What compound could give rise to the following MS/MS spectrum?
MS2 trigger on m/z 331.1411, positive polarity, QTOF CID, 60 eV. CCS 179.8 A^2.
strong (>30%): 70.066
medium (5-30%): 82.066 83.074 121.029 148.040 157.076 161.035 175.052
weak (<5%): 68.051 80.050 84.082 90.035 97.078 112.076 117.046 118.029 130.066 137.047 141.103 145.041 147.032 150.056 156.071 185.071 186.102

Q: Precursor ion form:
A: [M+H]+
Q: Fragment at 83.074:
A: C5H9N+
Q: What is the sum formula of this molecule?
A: C16H18N4O4
Q: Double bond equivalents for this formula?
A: 10
Q: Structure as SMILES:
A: CNC(=O)C1CCCN1Cc1nc(-c2ccc3c(c2)OCO3)no1
